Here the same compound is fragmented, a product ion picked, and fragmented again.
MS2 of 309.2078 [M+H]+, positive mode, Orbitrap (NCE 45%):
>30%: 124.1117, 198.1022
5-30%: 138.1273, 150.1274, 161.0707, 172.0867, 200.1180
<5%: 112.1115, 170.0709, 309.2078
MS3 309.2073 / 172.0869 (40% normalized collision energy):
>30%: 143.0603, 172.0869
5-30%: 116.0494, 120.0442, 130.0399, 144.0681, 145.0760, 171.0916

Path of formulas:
C19H25N4+, minus C9H15N gives C10H10N3+
Q: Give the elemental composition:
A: C19H24N4
Q: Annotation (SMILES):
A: N1(c2nc3c(cc2C#N)CCC3)CC(N2CC3CCCC3C2)C1
